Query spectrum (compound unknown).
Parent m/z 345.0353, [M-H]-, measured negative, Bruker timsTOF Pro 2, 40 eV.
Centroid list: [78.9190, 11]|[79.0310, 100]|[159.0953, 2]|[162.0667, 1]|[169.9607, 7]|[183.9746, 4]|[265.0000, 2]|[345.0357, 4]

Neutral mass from [M-H]-: 345.0353 + 1.0073 = 346.0426 Da.
The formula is C15H15BrN4O (-1.0 ppm, RDBE 10).
Taking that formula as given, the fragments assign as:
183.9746 C7H7BrN-, loss of C8H7N3O
169.9607 C6H5BrN-, loss of C9H9N3O
79.0310 C4H3N2-, loss of C11H11BrN2O
78.9190 Br-, loss of C15H14N4O; bromide
Substructure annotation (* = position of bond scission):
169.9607 *N(*)c1ccc(Br)cc1
79.0310 *c1ccnnc1
The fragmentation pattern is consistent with O=C(NC1CCN(c2ccc(Br)cc2)C1)c1ccnnc1, formula C15H15BrN4O.
